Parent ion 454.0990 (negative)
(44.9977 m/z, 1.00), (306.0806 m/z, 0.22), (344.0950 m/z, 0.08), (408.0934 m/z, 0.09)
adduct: [M+HCOO]-
formula: C19H18ClF2N3O3
precursor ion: C20H19ClF2N3O5-
fragments: 408.0934 C19H17ClF2N3O3-; 44.9977 CHO2-
class: Quinoline carboxylic acids
smiles: N1(c2c(F)cc3c(=O)c(C(=O)O)cn(C4CC4F)c3c2Cl)CC(N)C2(CC2)C1
name: Sitafloxacin
instrument: Orbitrap ID-X
collision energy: NCE 20%
